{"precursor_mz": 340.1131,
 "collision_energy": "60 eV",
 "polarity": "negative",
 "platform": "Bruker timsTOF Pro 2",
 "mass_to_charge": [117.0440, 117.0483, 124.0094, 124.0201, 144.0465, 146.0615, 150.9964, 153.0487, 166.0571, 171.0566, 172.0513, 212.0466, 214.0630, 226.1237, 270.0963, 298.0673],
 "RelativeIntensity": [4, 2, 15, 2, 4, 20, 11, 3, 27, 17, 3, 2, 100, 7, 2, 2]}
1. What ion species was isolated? [M-H]-
2. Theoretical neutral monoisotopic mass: 341.1198
3. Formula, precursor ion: C18H18N3O2S-
4. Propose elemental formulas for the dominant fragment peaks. 171.0566 C10H7N2O-; 166.0571 C8H10N2S-; 150.9964 C6H3N2OS-; 146.0615 C9H8NO-; 144.0465 C9H6NO-; 124.0094 C5H4N2S-; 117.0440 C7H5N2-
5. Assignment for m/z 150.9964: C6H3N2OS-
6. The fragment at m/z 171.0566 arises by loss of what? C8H11NOS
7. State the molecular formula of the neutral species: C18H19N3O2S
8. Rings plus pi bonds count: 11
9. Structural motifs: amide; lactam; benzene ring; thiazole
10. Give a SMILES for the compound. CC1CCc2nc(NC(=O)c3ccc4c(c3)CCC(=O)N4)sc2C1
